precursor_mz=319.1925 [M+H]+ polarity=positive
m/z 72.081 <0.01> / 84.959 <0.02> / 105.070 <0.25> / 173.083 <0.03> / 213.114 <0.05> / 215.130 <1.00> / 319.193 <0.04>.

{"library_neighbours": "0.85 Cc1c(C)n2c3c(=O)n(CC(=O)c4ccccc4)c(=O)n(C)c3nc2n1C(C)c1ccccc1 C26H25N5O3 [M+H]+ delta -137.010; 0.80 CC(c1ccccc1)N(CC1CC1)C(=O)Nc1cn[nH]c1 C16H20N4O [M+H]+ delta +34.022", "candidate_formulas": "C20H22N4 (+2.4 ppm), C12H23F5N4 (+2.9 ppm), C16H27FO5 (+3.1 ppm), C16H30O4S (-4.0 ppm); 11 CHNOPSFCl formulas within 5 ppm", "formula": "C20H22N4", "groups": "benzene ring, pyrrolidine, pyrimidine", "smiles": "CC(Nc1nc(N2CCCC2)nc2ccccc12)c1ccccc1", "name": "importazole", "instrument": "Orbitrap ID-X", "collision_energy": "45% (normalized)"}
